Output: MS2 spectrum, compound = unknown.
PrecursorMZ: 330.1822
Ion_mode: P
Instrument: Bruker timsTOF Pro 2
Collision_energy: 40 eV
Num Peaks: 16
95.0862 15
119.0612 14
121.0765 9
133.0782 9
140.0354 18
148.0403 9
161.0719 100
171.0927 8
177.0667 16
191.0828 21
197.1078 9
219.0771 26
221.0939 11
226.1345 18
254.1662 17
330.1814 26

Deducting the [M+H]+ adduct from the precursor gives 330.1822 - 1.0073 = 329.1749 Da.
A 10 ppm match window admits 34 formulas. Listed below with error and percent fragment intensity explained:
C11H23N9OS +0.9 ppm, 91%
C18H23N3O3 +3.0 ppm, 100%
C12H24N7O2P +6.1 ppm, 97%
Parsimony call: C18H23N3O3 (+3.0 ppm, RDBE 9) beats C12H24N7O2P, which covers the fragments equally but needs more heteroatom kinds.
Major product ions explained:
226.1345 C14H16N3+, loss of C4H8O3
219.0771 C11H11N2O3+, loss of C7H13N
191.0828 C10H11N2O2+, loss of C8H13NO
161.0719 C9H9N2O+, loss of C9H15NO2
140.0354 C6H6NO3+, loss of C12H18N2
Each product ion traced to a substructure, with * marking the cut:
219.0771 *C(=O)C1OCC(=O)N(C)C1c1cccnc1
191.0828 *C1OCC(=O)N(C)C1c1cccnc1
161.0719 *CC(=O)N(C)C(*)c1cccnc1
140.0354 *C(=O)C1OCC(=O)N(C)C1*
What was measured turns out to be CN1C(=O)COC(C(=O)N2CCCC23CCC3)C1c1cccnc1, i.e. C18H23N3O3.
The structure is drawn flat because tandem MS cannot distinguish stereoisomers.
